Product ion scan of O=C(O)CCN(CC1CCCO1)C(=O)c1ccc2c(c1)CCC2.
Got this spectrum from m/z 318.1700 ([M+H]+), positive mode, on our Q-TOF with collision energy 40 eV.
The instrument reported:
#m/z (Th)  abundance  annotation
91.0549  2  C7H7+
115.0549  7  C9H7+
117.0704  20  C9H9+
145.0654  100  C10H9O+
CCS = 177.3
